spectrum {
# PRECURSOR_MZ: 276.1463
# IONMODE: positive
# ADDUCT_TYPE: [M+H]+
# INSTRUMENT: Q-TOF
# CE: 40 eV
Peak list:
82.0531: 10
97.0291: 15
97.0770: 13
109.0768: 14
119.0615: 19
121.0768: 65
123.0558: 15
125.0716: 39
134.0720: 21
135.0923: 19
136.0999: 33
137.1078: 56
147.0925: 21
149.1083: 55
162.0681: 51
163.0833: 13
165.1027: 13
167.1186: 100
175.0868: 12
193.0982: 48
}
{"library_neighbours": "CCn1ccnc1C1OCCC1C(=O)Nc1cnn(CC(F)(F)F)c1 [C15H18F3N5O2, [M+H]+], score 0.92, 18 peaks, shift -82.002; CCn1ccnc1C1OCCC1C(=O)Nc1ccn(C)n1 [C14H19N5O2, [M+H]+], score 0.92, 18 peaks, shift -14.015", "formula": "C13H17N5O2", "precursor_ion": "C13H18N5O2+", "smiles": "c1n[nH]cc1NC(=O)C1CCOC1c1nccn1CC"}
